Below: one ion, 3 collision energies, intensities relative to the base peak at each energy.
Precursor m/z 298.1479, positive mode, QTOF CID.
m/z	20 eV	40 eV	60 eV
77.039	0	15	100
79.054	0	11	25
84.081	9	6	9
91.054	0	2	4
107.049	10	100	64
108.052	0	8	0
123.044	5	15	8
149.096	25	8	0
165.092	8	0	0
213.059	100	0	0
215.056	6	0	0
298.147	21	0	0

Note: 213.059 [C10H13O3S+] is the top peak at low CE, replaced by 77.039 [C6H5+] once the energy is high.
1. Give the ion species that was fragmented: [M+H]+
2. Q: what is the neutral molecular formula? C15H23NO3S
3. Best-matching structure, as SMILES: CCCOc1cc(C)ccc1S(=O)(=O)N1CCCCC1
